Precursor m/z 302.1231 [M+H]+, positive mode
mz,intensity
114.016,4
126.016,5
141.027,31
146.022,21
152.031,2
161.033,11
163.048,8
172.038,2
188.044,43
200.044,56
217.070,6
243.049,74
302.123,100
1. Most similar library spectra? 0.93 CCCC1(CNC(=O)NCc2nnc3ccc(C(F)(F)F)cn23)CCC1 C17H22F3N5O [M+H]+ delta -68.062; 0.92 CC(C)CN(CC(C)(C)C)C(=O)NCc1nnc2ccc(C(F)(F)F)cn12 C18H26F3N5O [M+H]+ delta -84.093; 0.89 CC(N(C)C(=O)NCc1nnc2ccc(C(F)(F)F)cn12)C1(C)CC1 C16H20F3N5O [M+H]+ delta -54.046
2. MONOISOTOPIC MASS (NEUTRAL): 301.1150
3. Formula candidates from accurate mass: C9H24ClN5S2 (-1.1 ppm), C8H20ClN5O5 (+1.8 ppm), C12H14F3N5O (+2.6 ppm), C9H16ClN9O (-2.7 ppm), C7H21ClN7O2P (-8.2 ppm); 33 CHNOPSFCl formulas within 10 ppm
4. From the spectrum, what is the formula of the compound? C12H14F3N5O
5. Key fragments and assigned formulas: 243.049 C9H6F3N4O+, 217.070 C8H8F3N4+, 200.044 C8H5F3N3+, 188.044 C7H5F3N3+
6. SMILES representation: CC(C)NC(=O)NCc1nnc2ccc(C(F)(F)F)cn12
7. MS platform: Bruker timsTOF Pro 2
8. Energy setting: 20/40/60 eV combined
9. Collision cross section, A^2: 165.2
